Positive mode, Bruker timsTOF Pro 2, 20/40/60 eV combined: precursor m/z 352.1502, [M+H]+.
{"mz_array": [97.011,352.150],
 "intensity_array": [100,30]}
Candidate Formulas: C13H25ClF3NO4 (+1.4 ppm), C11H24F3N3O4S (-3.0 ppm), C17H22FN3O2S (+3.6 ppm), C14H18FN7O3 (-7.4 ppm); 63 CHNOPSFCl formulas within 10 ppm
Formula: C17H22FN3O2S
Smiles: CCc1onc(C)c1C(=O)NCC1CC(F)CN1Cc1cccs1
